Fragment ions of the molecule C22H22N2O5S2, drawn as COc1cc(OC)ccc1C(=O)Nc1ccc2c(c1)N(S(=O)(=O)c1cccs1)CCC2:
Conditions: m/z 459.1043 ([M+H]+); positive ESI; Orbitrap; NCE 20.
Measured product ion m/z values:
Tall (>30%): [459.104 [C22H23N2O5S2+]; 165.055 [C9H9O3+]]
Medium (5-30%): [312.148 [C18H20N2O3+]; 311.139 [C18H19N2O3+]; 139.075 [C8H11O2+]]
